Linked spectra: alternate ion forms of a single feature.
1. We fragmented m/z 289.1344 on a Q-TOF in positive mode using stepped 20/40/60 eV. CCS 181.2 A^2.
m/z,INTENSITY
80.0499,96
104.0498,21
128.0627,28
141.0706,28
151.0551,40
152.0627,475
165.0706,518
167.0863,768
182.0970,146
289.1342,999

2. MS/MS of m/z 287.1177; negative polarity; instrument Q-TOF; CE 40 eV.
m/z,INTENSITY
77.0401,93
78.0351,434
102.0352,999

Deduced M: 288.1271 from 289.1344 as [M+H]+; 288.1250 from 287.1177 as [M-H]-.
Composition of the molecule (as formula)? C19H16N2O. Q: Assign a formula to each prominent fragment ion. from the [M-H]- precursor, 102.0352 C7H4N-, 78.0351 C5H4N-, 77.0401 C6H5-. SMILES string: O=C(NC(c1ccccc1)c1ccccc1)c1ccncc1.
